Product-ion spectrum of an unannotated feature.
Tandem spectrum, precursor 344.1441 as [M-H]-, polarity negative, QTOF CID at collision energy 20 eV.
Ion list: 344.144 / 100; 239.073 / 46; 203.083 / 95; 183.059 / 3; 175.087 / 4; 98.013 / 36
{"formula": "C18H23N3O2S", "smiles": "CCCc1nc(C)c(C(=O)NC(C(N)=O)C(C)c2ccccc2)s1"}
